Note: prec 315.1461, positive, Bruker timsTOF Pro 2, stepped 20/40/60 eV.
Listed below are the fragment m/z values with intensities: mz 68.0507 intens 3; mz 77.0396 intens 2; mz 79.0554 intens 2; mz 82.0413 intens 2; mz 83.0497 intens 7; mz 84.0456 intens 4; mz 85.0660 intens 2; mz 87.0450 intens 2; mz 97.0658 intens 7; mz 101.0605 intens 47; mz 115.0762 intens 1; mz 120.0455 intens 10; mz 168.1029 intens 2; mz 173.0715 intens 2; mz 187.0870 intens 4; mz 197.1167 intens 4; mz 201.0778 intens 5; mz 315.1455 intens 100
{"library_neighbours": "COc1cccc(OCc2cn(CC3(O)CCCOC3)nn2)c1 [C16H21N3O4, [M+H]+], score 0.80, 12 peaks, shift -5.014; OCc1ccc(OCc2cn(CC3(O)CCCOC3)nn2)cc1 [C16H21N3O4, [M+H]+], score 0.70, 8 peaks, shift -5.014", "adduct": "[M+H]+", "formula": "C16H18N4O3", "precursor_ion": "C16H19N4O3+", "fragments": "201.0778 C10H9N4O+; 120.0455 C7H6NO+; 101.0605 C5H9O2+; 97.0658 C6H9O+; 83.0497 C5H7O+", "smiles": "N#Cc1cccc(OCc2cn(CC3(O)CCCOC3)nn2)c1", "name": "3-({1-[(3-hydroxyoxan-3-yl)methyl]-1H-1,2,3-triazol-4-yl}methoxy)benzonitrile"}
